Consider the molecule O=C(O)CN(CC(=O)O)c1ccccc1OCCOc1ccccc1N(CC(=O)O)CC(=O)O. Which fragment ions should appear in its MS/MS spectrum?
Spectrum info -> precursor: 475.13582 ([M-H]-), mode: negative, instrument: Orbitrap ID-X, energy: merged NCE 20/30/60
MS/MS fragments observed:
mz <- c(475.13347, 120.04514, 136.07645, 206.04543, 417.12866, 457.12321, 180.06644, 385.13892, 134.06085, 122.06074, 118.02946, 162.05583, 107.03721, 373.13909, 93.03423, 117.05557)
relInt <- c(1000, 480, 439, 300, 213, 121, 116, 104, 102, 101, 46, 46, 45, 34, 30, 27)
